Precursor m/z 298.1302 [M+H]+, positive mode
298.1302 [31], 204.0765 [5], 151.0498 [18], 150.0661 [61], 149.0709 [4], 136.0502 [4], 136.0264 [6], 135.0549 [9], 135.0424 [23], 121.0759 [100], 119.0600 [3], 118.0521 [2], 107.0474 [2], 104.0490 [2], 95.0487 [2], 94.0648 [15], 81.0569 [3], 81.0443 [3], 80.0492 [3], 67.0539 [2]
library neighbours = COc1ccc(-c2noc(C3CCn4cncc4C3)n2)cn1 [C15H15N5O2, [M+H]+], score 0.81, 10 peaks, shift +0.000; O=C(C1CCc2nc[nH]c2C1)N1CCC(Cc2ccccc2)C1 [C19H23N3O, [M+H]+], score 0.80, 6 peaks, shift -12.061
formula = C15H15N5O2
smiles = c1(-c2ccc(OC)nc2)noc(C2CCc3[nH]ncc3C2)n1
instrument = Orbitrap ID-X
collision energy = NCE 20/30/60 merged
